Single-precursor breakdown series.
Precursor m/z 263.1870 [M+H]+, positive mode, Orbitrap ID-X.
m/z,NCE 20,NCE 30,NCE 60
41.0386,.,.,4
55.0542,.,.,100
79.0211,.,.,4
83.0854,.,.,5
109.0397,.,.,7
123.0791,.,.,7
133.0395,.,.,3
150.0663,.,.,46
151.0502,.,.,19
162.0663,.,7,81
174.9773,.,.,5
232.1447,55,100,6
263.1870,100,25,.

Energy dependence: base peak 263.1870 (C14H23N4O+) at low CE -> 55.0542 (C4H7+) at high CE.
FRAGMENTS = 232.1447 C13H18N3O+; 162.0663 C8H8N3O+; 150.0663 C7H8N3O+; 55.0542 C4H7+
FORMULA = C14H22N4O
SMILES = CNC(=O)Nc1cnc(N2CCCCC2C)c(C)c1
